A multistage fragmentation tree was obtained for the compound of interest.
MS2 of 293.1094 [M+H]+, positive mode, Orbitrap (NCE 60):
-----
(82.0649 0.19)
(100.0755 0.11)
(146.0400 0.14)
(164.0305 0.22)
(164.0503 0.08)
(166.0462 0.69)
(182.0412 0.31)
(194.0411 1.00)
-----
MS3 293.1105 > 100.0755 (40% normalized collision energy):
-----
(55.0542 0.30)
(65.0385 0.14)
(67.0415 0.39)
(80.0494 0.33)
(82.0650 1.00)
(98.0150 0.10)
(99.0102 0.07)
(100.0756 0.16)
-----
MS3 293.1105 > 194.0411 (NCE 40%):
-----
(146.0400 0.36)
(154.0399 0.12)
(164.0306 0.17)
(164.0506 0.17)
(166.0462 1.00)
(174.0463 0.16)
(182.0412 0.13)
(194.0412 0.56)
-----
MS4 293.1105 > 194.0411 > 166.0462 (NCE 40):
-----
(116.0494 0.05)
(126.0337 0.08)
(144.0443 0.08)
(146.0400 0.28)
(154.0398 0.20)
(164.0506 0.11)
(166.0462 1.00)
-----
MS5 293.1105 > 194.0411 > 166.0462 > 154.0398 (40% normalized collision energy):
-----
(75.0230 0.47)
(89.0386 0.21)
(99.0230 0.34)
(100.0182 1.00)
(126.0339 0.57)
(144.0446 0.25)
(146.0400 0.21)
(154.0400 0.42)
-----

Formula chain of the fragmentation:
C15H15F2N2O2+ -(C10H5F2NO)-> C5H10NO+
C15H15F2N2O2+ -(C5H9NO)-> C10H6F2NO+ -(CO)-> C9H6F2N+
Formula: C15H14F2N2O2
Smiles: O=C(c1cnc2c(F)ccc(F)c2c1)N1CCCC(O)C1
